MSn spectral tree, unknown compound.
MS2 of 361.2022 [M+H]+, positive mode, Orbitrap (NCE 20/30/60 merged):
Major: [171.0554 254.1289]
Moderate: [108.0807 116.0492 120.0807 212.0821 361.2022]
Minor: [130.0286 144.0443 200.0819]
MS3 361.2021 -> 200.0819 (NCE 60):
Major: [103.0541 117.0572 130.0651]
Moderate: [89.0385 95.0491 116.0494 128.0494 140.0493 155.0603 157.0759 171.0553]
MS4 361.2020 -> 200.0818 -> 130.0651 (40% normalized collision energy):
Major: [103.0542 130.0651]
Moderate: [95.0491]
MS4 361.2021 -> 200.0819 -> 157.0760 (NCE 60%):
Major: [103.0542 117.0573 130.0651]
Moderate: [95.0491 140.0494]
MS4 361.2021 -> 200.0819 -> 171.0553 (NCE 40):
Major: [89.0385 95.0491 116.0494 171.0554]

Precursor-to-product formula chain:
C22H25N4O+ -(C11H15N)-> C11H10N3O+ -(C2H2N2O)-> C9H8N+
C22H25N4O+ -(C11H15N)-> C11H10N3O+ -(CHNO)-> C10H9N2+
C22H25N4O+ -(C11H15N)-> C11H10N3O+ -(CH3N)-> C10H7N2O+
Chemical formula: C22H24N4O. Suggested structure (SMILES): CN(c1ccccc1)C1CCN(C(=O)c2ccnn2-c2ccccc2)CC1.
